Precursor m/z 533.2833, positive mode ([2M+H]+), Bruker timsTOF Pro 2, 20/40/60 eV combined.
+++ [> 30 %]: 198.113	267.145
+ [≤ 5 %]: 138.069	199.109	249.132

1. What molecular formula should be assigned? C12H18N4O3
2. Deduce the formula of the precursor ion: C24H37N8O6+
3. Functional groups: carboxylic acid, amide, piperidine
4. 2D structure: O=C(O)C1CCCCN1C(=O)CCCn1cncn1
